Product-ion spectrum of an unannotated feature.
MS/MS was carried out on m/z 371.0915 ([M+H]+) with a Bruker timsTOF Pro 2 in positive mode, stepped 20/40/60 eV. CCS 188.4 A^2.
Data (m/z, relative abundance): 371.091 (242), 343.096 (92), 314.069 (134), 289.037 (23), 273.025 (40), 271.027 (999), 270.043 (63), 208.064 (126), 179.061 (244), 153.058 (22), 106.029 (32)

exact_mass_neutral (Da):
370.0833
Which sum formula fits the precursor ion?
C18H16ClN4O3+
Q: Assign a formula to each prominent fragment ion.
343.096 C17H16ClN4O2+; 314.069 C16H13ClN3O2+; 271.027 C14H8ClN2O2+; 270.043 C14H9ClN3O+; 179.061 C12H7N2+
Fragment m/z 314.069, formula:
C16H13ClN3O2+
What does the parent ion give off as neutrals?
CO (carbon monoxide) to 343.096
Chemical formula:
C18H15ClN4O3
Degree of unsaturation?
13
Functional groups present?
amide; lactam; benzene ring; piperazine; furan; pyrazole; aryl chloride
Structure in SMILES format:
O=C1CN(C(=O)c2cc(-c3ccco3)n(-c3cccc(Cl)c3)n2)CCN1
